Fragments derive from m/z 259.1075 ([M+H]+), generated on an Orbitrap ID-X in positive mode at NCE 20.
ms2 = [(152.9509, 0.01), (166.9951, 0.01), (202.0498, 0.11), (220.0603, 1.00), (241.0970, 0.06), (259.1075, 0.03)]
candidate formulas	C12H16F2N2S (0.0 ppm), C14H14N2O3 (-0.8 ppm), C6H16ClFN6O2 (-2.0 ppm), C7H14N8OS (-3.5 ppm), C7H20ClN4O2P (-3.9 ppm); 12 CHNOPSFCl formulas within 5 ppm
formula	C14H14N2O3
fragments	241.0970 C14H13N2O2+, 202.0498 C11H8NO3+
smiles	COc1ccc2[nH]c(=O)c(C(=O)NC3CC3)cc2c1
